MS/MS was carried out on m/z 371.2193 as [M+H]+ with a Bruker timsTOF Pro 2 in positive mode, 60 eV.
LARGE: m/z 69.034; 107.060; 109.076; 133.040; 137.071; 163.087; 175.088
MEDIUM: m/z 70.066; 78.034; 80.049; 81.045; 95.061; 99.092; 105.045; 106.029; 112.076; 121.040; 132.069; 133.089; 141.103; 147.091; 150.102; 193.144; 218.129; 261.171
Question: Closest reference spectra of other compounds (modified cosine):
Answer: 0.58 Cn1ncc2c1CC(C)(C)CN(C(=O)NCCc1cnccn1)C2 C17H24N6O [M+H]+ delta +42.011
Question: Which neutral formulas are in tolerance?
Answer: C19H26N6O2 (+0.8 ppm), C27H27F (+6.3 ppm), C15H32ClFN4O3 (-7.2 ppm); 51 CHNOPSFCl formulas within 10 ppm
Question: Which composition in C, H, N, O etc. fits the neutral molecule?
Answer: C19H26N6O2
Question: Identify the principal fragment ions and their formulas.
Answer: 175.088 C10H11N2O+; 163.087 C9H11N2O+; 137.071 C7H9N2O+; 133.040 C7H5N2O+; 109.076 C6H9N2+; 107.060 C6H7N2+; 81.045 C4H5N2+; 69.034 C4H5O+
Question: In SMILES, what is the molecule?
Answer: CC(=O)N1CCN(Cc2cccc(NC(=O)CCCn3cccn3)n2)CC1
